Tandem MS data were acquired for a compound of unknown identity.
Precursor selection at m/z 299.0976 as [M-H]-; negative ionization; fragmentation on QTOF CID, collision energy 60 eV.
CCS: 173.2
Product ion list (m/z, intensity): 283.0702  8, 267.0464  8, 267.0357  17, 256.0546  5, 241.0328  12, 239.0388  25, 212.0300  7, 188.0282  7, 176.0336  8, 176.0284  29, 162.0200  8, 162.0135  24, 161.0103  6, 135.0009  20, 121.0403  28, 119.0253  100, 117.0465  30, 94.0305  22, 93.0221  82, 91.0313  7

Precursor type [M-H]-; M(neutral) = 299.0976 + 1.0073 = 300.1049 Da.
The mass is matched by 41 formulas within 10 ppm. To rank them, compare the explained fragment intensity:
C15H16N4OS +1.3 ppm, 95%
C13H18FN2O3P +3.2 ppm, 95%
C14H18ClFN2O2 +2.6 ppm, 94%
C12H17FN4O2S -2.5 ppm, 93%
Equal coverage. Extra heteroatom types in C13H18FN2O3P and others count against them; C15H16N4OS stands (+1.3 ppm, RDBE 10).
The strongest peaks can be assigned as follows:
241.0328 C12H7N3OS-, loss of C3H8N
239.0388 C12H7N4S-, loss of C3H8O
176.0284 C8H6N3S-, loss of C7H9NO
162.0135 C7H4N3S-, loss of C8H11NO
135.0009 C6H3N2S-, loss of C9H12N2O
121.0403 C6H5N2O-, loss of C9H10N2S
119.0253 C6H3N2O-, loss of C9H12N2S
117.0465 C7H5N2-, loss of C8H10N2OS
94.0305 C5H4NO-, loss of C10H11N3S
Spectrum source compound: n1cnc(NCc2cncc(OC)c2)c2cc(CC)sc12, C15H16N4OS.
